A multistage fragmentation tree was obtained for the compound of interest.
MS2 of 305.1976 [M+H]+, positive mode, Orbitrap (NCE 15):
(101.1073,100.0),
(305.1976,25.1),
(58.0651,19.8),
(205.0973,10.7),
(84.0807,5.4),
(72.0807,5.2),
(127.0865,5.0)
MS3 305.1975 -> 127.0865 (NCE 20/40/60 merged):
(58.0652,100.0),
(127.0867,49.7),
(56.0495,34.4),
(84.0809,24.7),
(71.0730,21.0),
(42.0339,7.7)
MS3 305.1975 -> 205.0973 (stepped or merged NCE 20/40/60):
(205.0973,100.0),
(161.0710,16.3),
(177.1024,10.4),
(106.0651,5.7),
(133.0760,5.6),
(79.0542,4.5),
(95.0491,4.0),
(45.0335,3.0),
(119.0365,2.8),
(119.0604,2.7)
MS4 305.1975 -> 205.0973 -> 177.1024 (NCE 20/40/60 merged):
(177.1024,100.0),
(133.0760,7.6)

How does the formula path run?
C16H25N4O2+ -(C10H14N2O)-> C6H11N2O+
C16H25N4O2+ -(C5H12N2)-> C11H13N2O2+ -(CO)-> C10H13N2O+
FORMULA	C16H24N4O2
SMILES	CN(C)C1CN(C(=O)Nc2cccc(N3CCOCC3)c2)C1
